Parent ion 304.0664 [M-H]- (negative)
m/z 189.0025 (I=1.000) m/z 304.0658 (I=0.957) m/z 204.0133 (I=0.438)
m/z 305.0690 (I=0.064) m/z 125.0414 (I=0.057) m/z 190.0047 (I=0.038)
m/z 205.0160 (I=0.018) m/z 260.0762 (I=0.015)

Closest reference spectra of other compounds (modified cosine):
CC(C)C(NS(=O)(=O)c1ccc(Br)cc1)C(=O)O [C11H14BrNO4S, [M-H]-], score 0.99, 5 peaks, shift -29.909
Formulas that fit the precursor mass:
C12H16FNO5S (+1.2 ppm), C8H15N7O2S2 (+2.7 ppm), C14H18Cl2FNO (-4.2 ppm), C12H19NO4S2 (-6.1 ppm), C9H18Cl2FN3O3 (+9.0 ppm); 53 CHNOPSFCl formulas within 10 ppm
Formula:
C12H16FNO5S
Which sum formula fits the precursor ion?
C12H15FNO5S-
Identify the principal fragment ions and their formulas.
204.0133 C7H7FNO3S-; 189.0025 C7H6FO3S-; 125.0414 C7H6FO-
DBE:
5
Canonical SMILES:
COc1cc(S(=O)(=O)NC(C(=O)O)C(C)C)ccc1F
MS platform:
Bruker timsTOF Pro 2
Collision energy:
20 eV
Collision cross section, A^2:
160.6
